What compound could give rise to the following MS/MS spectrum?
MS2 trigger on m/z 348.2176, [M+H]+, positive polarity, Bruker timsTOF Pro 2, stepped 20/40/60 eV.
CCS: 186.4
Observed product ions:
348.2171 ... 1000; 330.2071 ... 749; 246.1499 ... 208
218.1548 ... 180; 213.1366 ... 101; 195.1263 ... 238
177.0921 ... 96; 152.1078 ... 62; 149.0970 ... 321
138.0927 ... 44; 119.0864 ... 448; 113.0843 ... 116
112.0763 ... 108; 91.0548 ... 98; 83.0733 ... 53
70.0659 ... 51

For [M+H]+ the neutral molecule weighs 348.2176 - 1.0073 = 347.2103.
Of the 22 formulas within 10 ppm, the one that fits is C20H29NO4 (+1.9 ppm, RDBE 7).
Interpretation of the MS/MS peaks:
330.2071 C20H28NO3+, loss of water (H2O)
246.1499 C15H20NO2+, loss of C5H10O2
218.1548 C14H20NO+, loss of C6H10O3
195.1263 C11H17NO2+, loss of C9H13O2
149.0970 C10H13O+, loss of C10H17NO3
119.0864 C9H11+, loss of C11H19NO4
113.0843 C6H11NO+, loss of C14H19O3
Pieces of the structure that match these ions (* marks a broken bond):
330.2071 *C1CCOCC1C1CCCN1C(=O)COc1c(C)cc(C)cc1C
246.1499 *C1CCCN1C(=O)COc1c(C)cc(C)cc1C
195.1263 *CC(=O)N1CCCC1C1COCCC1*
149.0970 *COc1c(C)cc(C)cc1C
The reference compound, C1CCC(C2COCCC2O)N1C(=O)COc1c(C)cc(C)cc1C, has the formula C20H29NO4.
